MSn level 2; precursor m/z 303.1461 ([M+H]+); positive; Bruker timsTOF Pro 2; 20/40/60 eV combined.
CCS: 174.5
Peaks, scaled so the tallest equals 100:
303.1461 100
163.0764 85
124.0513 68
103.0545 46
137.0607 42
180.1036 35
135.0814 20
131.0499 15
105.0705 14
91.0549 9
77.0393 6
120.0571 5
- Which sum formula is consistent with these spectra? C15H18N4O3
- Translate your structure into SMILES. COc1cccc2c1OCC(NC(=O)Nc1cnn(C)c1)C2
